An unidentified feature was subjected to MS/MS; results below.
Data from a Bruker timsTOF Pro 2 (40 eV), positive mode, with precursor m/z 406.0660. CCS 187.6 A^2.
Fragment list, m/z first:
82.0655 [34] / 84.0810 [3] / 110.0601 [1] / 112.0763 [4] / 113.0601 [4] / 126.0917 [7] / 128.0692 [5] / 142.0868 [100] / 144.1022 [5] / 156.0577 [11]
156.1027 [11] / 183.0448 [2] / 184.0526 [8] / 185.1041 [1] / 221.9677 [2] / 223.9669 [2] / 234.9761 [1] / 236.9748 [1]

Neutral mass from [M+H]+: 406.0660 - 1.0073 = 405.0587 Da.
Allowing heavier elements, C19H20BrNO4 fits at +2.8 ppm (RDBE 10).
Which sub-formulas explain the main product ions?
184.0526 C12H8O2+, loss of C7H13BrNO2
156.1027 C8H14NO2+, loss of C11H7BrO2
156.0577 C11H8O+, loss of C8H13BrNO3
142.0868 C7H12NO2+, loss of C12H9BrO2
128.0692 C6H10NO2+, loss of C13H11BrO2
126.0917 C7H12NO+, loss of C12H9BrO3
82.0655 C5H8N+, loss of C14H13BrO4
Everything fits methyl 1-{2-[(1-bromonaphthalen-2-yl)oxy]acetyl}piperidine-4-carboxylate, C19H20BrNO4, SMILES COC(=O)C1CCN(C(=O)COc2ccc3ccccc3c2Br)CC1.
